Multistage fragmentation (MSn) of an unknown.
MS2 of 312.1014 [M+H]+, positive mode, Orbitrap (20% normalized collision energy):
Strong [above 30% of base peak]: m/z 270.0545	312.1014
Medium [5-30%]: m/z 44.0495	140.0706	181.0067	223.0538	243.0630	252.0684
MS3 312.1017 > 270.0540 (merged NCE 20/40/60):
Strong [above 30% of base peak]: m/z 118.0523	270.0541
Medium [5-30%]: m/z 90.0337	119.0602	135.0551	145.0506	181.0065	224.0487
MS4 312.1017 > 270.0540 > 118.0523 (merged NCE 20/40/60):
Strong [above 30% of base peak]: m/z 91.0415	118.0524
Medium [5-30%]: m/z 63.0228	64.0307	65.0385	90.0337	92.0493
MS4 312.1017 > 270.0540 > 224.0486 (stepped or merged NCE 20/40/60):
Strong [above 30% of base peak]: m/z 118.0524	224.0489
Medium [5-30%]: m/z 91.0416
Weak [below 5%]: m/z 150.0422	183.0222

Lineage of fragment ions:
C13H18N3O4S+ -(C3H6)-> C10H12N3O4S+ -(C3H6NO4S)-> C7H6N2+
C13H18N3O4S+ -(C3H6)-> C10H12N3O4S+ -(CH2O2)-> C9H10N3O2S+
{"formula": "C13H17N3O4S", "smiles": "CC(NS(=O)(=O)c1ccc2c(cnn2C(C)C)c1)C(=O)O"}
